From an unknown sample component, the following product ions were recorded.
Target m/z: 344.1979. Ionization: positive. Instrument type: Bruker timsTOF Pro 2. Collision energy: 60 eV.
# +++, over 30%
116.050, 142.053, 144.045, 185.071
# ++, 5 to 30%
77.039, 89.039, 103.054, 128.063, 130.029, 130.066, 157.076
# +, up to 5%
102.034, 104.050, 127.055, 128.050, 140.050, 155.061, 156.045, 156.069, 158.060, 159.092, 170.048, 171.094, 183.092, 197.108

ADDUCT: [M+H]+
FORMULA: C19H25N3O3
SMILES: COCC1CN(C(=O)c2cn(C)nc2-c2ccccc2)CC(C)(C)O1
